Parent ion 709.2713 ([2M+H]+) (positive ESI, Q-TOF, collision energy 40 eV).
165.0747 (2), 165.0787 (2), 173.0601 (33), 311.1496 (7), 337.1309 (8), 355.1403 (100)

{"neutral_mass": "354.1328", "formula": "C18H18N4O4", "fragments": "355.1403 C18H19N4O4+, 337.1309 C18H17N4O3+, 311.1496 C17H19N4O2+, 173.0601 C11H9O2+", "smiles": "Cc1cc2occ(C(=O)N3Cc4nnc(C)n4CC3C(=O)O)c2cc1C"}
